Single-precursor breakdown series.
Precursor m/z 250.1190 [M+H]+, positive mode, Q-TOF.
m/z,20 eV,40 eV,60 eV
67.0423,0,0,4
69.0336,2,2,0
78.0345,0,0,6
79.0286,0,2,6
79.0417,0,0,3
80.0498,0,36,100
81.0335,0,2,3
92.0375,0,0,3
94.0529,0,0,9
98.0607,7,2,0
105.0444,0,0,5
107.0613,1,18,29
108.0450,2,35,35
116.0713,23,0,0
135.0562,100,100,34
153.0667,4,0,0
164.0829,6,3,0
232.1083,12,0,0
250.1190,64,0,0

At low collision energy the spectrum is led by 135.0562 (C7H7N2O+); at high energy, 80.0498 (C5H6N+) takes over.
1. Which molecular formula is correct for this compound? C12H15N3O3
2. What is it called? 1-{[(4-ethylpyrimidin-5-yl)formamido]methyl}cyclopropane-1-carboxylic acid
3. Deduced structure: CCc1ncncc1C(=O)NCC1(C(=O)O)CC1
